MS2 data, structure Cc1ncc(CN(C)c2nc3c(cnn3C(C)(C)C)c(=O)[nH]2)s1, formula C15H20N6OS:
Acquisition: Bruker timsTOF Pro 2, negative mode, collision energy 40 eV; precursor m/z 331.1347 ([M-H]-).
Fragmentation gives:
135.0309:6 163.0508:17 164.0581:46 176.0581:9 218.0150:7 220.1208:100 229.0970:11 232.1204:21 241.0828:12 244.1199:20 257.1175:5 273.1462:7 275.0838:6 297.1477:10 331.1352:8
CCS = 181.8
